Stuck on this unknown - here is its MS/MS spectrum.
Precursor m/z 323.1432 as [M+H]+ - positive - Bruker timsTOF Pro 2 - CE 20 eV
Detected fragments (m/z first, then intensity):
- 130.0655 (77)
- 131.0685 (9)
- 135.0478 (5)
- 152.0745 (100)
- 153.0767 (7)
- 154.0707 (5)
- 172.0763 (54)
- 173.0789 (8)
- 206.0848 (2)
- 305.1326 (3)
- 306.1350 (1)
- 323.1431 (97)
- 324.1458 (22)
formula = C16H22N2O3S
smiles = O=S(=O)(CC)CC(C)NC(=O)CCn1ccc2ccccc21
name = N-[1-(ethanesulfonyl)propan-2-yl]-3-(1H-indol-1-yl)propanamide
